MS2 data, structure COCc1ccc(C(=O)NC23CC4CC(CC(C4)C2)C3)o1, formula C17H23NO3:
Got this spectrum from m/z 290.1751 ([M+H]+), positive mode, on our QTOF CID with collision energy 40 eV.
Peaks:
data = [(77.0391, 29), (79.0546, 74, "C6H7+"), (81.0704, 21, "C6H9+"), (91.0547, 22), (93.0703, 125, "C7H9+"), (107.0859, 97, "C8H11+"), (135.1172, 999, "C10H15+")]
CCS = 174.3
